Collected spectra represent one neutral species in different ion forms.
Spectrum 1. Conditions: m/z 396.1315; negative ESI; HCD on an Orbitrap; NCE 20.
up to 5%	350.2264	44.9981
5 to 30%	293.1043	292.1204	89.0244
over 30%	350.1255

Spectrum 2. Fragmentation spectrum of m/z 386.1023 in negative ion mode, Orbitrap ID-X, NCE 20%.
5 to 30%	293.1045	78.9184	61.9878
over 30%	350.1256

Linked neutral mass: 351.1333 from 396.1315 as [M+HCOO]-; 351.1329 from 386.1023 as [M+Cl]-
formula	C18H17N5O3
fragments	from the [M+HCOO]- precursor, 350.1255 C18H16N5O3-, 293.1043 C16H13N4O2-
smiles	O(CC(N)=O)c1ccc(C(=O)NCc2ccnc(-n3ccnc3)c2)cc1
